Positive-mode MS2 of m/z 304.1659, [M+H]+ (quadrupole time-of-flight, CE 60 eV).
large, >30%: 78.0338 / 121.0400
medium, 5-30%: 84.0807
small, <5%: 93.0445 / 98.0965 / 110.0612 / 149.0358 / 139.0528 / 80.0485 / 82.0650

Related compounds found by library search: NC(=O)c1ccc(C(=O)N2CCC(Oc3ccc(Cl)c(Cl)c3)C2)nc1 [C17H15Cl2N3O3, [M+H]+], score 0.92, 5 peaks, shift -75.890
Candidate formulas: C16H21N3O3 (+1.1 ppm), C11H24F3N3OS (-2.0 ppm), C16H24ClF2N (+6.9 ppm); 20 CHNOPSFCl formulas within 10 ppm
Anyone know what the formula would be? C16H21N3O3
Formula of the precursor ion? C16H22N3O3+
Which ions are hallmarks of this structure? 84.0807 = tetrahydropyridinium (piperidine type)
Structure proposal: NC(=O)c1ccc(C(=O)N2CCCC(OCC3CC3)C2)nc1
